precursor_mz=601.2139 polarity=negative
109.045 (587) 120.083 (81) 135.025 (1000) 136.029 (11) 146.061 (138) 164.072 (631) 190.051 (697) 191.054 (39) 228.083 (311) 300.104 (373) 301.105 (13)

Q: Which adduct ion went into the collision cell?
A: [2M-H]-
Q: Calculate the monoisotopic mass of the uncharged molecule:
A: 301.1114
Q: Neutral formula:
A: C17H16FNO3
Q: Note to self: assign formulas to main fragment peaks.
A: 300.104 C17H15FNO3-; 228.083 C14H11FNO-; 190.051 C10H8NO3-; 164.072 C9H10NO2-; 146.061 C9H8NO-; 135.025 C8H4FO-; 109.045 C7H6F-
Q: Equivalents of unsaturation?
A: 10
Q: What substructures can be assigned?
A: carboxylic acid; amide; benzene ring; aryl fluoride
Q: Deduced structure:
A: O=C(O)CCc1ccc(NC(=O)Cc2cccc(F)c2)cc1
Q: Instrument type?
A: Bruker timsTOF Pro 2
Q: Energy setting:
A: 60 eV
Q: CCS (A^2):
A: 230.3
